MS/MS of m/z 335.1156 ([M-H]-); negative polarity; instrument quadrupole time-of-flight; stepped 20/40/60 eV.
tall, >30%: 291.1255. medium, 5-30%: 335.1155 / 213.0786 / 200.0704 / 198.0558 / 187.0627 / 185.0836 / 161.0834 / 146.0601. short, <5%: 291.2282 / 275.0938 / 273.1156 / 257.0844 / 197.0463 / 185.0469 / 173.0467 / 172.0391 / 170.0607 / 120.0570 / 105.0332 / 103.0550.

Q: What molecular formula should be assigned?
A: C18H16N4O3
Q: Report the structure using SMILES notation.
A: c12cc(NC(=O)C3Cc4ccccc4C(=O)O3)cnc1n(C)nc2C
